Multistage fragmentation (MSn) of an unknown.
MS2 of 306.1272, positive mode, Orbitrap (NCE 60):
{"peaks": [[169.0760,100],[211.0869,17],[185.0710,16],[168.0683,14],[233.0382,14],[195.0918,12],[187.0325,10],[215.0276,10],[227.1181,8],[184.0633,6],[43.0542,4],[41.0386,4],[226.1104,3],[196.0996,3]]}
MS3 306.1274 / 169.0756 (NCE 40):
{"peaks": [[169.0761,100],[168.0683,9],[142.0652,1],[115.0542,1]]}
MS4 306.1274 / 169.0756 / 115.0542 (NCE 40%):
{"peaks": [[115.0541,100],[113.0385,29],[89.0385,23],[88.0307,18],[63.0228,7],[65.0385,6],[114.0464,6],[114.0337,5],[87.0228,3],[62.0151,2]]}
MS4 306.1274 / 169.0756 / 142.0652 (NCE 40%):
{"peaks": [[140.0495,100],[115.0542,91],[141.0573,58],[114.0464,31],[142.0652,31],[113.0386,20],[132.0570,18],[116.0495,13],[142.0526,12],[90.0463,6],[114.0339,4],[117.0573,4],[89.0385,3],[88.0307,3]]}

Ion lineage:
C15H20N3O2S+, minus C4H11NO2S gives C11H9N2+, minus C2H2N2 gives C9H7+
C15H20N3O2S+, minus C4H11NO2S gives C11H9N2+, minus CHN gives C10H8N+
ADDUCT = [M+H]+
FORMULA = C15H19N3O2S
CLASS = Pyridines and derivatives / Pyridinesulfonamides
SMILES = CNS(=O)(=O)c1cccnc1Nc1cccc(C(C)C)c1
